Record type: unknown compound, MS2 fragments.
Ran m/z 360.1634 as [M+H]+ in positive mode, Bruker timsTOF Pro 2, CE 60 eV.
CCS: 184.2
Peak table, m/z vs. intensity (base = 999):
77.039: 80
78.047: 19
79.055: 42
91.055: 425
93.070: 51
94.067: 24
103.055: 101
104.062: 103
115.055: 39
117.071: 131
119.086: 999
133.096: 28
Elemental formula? C20H25NO3S
Proposed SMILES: Cc1ccc(C)c(CS(=O)(=O)CC(=O)Nc2cccc(C(C)C)c2)c1
